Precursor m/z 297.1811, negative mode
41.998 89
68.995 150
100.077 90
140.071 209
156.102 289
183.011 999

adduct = [M-H]-
neutral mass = 298.1893
candidate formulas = C16H27FN2S (+1.6 ppm), C8H23FN8O3 (+2.2 ppm), C15H26N2O4 (-3.0 ppm); 8 CHNOPSFCl formulas within 5 ppm
formula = C15H26N2O4
rdbe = 4
smiles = CC(C)(C)C(=O)NCC(=O)N1CCC(CCC(=O)O)CC1
instrument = Orbitrap ID-X
collision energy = 60% (normalized)
